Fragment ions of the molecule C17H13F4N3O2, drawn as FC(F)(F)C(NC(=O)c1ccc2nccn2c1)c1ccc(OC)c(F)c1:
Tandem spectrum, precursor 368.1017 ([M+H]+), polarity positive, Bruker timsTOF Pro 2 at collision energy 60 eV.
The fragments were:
78.0344 <4>;
91.0393 <3>;
92.0373 <4>;
117.0450 <41> = C7H5N2+;
118.0530 <100> = C7H6N2+;
144.0560 <12> = C8H6N3+;
145.0399 <30> = C8H5N2O+;
157.0462 <11>;
162.0665 <10> = C8H8N3O+;
207.0431 <4> = C9H7F4O+;
242.0539 <3> = C10H7F3N3O+
CCS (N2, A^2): 190.6
